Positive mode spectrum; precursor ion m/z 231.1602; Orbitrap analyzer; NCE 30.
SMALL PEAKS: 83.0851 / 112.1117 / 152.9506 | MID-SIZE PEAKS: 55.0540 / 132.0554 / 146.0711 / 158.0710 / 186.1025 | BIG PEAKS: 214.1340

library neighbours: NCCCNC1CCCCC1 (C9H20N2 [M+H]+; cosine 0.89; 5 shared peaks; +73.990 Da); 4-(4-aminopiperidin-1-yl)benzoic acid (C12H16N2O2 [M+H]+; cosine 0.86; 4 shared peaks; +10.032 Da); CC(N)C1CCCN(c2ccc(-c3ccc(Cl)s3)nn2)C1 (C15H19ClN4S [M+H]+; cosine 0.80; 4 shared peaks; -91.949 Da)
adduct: [M+H]+
candidate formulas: C13H18N4 (-1.0 ppm), C12H22O4 (+4.8 ppm)
formula: C13H18N4
precursor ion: C13H19N4+
groups: primary amine; nitrile; pyridine; piperidine
smiles: N#Cc1ccc(N2CCC(CCN)CC2)cn1
